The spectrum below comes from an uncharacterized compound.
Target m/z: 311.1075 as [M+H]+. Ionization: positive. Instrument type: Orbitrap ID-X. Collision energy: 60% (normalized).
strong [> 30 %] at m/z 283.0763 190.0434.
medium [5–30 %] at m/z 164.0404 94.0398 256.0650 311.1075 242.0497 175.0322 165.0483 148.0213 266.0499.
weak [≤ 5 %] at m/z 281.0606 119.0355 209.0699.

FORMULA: C15H14N6S
SMILES: CCn1cnc2c(Nc3ccc4sc(C)nc4c3)ncnc21
